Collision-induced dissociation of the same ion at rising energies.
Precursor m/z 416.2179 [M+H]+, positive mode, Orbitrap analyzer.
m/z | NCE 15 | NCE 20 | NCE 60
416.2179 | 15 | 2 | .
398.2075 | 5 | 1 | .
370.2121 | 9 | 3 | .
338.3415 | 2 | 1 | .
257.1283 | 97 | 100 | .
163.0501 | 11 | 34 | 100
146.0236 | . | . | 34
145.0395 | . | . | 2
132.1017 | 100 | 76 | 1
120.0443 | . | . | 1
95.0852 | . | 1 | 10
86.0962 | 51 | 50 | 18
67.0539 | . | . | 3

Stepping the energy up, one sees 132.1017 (C6H14NO2+) lose its lead to 163.0501 (C8H7N2O2+).
Exercise: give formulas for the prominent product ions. 257.1283 C15H17N2O2+, 163.0501 C8H7N2O2+, 146.0236 C8H4NO2+, 132.1017 C6H14NO2+, 95.0852 C7H11+, 86.0962 C5H12N+
Elemental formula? C22H29N3O5
Assigned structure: CC(C)CC(NC(=O)C1CCC(Cn2c(=O)[nH]c3ccccc3c2=O)CC1)C(=O)O
